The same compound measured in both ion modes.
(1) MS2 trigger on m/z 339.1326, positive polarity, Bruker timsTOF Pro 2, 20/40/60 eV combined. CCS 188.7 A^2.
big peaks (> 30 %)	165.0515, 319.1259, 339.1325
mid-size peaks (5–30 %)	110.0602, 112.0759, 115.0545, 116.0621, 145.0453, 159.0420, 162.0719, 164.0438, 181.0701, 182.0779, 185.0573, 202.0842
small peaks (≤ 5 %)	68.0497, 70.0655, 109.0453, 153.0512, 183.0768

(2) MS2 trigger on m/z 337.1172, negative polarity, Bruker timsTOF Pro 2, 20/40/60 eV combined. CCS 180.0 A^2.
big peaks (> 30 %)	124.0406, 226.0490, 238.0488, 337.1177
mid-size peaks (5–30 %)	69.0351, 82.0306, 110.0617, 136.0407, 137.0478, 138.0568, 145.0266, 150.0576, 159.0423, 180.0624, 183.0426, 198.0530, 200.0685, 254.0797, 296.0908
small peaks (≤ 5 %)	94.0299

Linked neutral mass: 338.1253 from 339.1326 as [M+H]+; 338.1245 from 337.1172 as [M-H]-
FORMULA	C17H17F3N2O2
FRAGMENTS	from the [M-H]- precursor, 226.0490 C11H7F3NO-, 200.0685 C10H9F3N-, 183.0426 C10H6F3-, 145.0266 C7H4F3-, 124.0406 C6H6NO2-
SMILES	n1oc(C)c(CC(=O)NC2CC2c2ccc(C(F)(F)F)cc2)c1C
